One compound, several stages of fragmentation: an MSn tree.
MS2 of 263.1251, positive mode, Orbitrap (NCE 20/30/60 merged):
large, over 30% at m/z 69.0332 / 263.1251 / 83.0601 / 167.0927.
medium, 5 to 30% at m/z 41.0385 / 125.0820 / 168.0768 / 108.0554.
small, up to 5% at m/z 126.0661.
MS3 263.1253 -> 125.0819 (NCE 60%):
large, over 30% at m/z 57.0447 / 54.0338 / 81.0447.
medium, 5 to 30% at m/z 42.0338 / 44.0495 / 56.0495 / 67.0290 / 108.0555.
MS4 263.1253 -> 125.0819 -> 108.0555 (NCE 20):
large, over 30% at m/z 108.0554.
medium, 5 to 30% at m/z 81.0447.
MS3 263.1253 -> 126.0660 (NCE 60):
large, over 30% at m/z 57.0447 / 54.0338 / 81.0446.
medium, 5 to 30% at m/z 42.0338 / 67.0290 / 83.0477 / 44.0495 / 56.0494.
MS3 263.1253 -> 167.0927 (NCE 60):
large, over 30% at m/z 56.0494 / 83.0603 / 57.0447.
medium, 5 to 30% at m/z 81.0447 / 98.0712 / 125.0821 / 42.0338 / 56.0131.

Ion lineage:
C11H15N6O2+ -(C6H6N2O2)-> C5H9N4+ -(H3N)-> C5H6N3+
C11H15N6O2+ -(C4H4N2O)-> C7H11N4O+
Q: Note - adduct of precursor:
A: [M+H]+
Q: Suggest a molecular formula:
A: C11H14N6O2
Q: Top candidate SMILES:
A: Cc1nc(Cn2nnc(NC(=O)C3CC3)c2C)no1
